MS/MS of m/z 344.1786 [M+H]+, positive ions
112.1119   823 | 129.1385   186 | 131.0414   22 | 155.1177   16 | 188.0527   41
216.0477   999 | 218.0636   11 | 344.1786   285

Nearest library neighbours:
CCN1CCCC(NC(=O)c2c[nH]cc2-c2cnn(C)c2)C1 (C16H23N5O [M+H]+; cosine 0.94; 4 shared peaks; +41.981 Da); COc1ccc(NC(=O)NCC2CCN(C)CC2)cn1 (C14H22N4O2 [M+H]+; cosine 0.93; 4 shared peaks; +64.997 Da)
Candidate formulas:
C17H27FNO3P (+0.2 ppm), C9H23F2N9OS (-0.3 ppm), C19H25N3OS (-1.5 ppm), C13H28Cl2FN5 (+2.2 ppm), C14H28F2NO4P (-3.1 ppm); 21 CHNOPSFCl formulas within 5 ppm
Molecular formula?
C19H25N3OS
List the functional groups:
amide, tertiary amine, benzene ring, piperidine, thiazole
Report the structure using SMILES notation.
Cc1ccc(-c2nc(CC(=O)NCC3CCN(C)CC3)cs2)cc1
MS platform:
Orbitrap ID-X
Energy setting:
NCE 30%
